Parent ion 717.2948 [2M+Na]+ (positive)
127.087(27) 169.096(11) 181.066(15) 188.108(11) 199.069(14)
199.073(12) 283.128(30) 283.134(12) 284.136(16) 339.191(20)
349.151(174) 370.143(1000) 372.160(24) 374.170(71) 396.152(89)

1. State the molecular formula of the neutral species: C19H22FNO4
2. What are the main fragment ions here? 370.143 C19H22FNNaO4+
3. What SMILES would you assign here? O=C(Cc1coc2cc(F)ccc12)N1CCOC2(CCOCC2)CC1
4. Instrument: Bruker timsTOF Pro 2
5. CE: stepped 20/40/60 eV
6. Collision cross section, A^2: 260.8
